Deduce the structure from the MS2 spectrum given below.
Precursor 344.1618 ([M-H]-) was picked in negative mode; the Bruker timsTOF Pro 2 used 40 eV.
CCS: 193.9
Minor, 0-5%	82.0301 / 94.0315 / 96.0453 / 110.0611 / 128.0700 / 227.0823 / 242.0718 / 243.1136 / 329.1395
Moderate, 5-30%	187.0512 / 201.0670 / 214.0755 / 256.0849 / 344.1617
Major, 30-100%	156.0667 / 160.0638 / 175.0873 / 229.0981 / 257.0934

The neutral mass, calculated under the [M-H]- assumption, is 344.1618 + 1.0073 = 345.1691 Da.
Considering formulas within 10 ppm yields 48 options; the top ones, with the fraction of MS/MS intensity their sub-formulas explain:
C9H25FN7O4P +0.3 ppm, 93%
C18H23N3O4 +0.6 ppm, 100%
C11H23N9O2S -1.3 ppm, 92%
C14H27F3NO3P +2.9 ppm, 100%
C12H24N7O3P +3.6 ppm, 92%
Parsimony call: C18H23N3O4 (+0.6 ppm, RDBE 9) beats C14H27F3NO3P, which covers the fragments equally but needs more heteroatom kinds.
Formulas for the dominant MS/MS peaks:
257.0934 C14H13N2O3-, loss of C4H9NO
229.0981 C13H13N2O2-, loss of C5H9NO2
187.0512 C10H7N2O2-, loss of C8H15NO2
175.0873 C10H11N2O-, loss of C8H11NO3
156.0667 C7H10NO3-, loss of C11H12N2O
Fragments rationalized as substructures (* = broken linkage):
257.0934 *C(=O)CC(*)C(=O)Nc1ccc2c(c1)CCC(=O)N2C
187.0512 *C(=O)Nc1ccc2c(c1)CCC(=O)N2*
175.0873 *Nc1ccc2c(c1)CCC(=O)N2C
156.0667 *OCCN1CC(C(*)=O)CC1=O
Candidate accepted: COCCN1CC(C(=O)Nc2ccc3c(c2)CCC(=O)N3C)CC1=O, C18H23N3O4.
